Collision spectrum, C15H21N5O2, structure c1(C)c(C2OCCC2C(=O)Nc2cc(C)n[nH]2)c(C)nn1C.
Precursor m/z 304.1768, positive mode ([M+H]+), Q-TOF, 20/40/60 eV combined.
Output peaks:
98.0724	276 "C4H8N3+"
111.0926	636 "C6H11N2+"
124.0516	578 "C5H6N3O+"
148.0882	214 "C8H10N3+"
166.0982	235 "C8H12N3O+"
176.0827	1000 "C9H10N3O+"
194.0932	689 "C9H12N3O2+"
207.1139	291 "C11H15N2O2+"
